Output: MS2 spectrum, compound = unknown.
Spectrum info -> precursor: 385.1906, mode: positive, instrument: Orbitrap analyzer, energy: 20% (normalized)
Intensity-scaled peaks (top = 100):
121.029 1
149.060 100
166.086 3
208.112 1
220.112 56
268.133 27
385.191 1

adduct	[M+H]+
neutral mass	384.1838
precursor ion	C25H25N2O2+
fragments	268.133 C17H18NO2+; 220.112 C16H14N+; 149.060 C9H9O2+
formula	C25H24N2O2
rdbe	15
groups	amide, benzene ring, indole
smiles	CCOc1ccc(C(=O)NCC(c2ccccc2)c2c[nH]c3ccccc23)cc1
